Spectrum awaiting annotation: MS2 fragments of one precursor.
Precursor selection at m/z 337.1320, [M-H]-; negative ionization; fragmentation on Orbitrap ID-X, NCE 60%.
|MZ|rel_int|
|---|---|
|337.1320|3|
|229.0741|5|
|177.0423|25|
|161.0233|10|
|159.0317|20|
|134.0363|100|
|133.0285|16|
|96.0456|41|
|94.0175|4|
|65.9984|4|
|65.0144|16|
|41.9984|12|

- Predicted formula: C18H18N4O3
- Notes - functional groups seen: amide, alcohol, benzene ring, pyrazole, pyrimidine
- Predicted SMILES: O=C(NCC1(C(O)c2ccccc2)CC1)c1c[nH]n2c(=O)ccnc12
- Name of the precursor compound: N-({1-[hydroxy(phenyl)methyl]cyclopropyl}methyl)-7-oxo-4H,7H-pyrazolo[1,5-a]pyrimidine-3-carboxamide
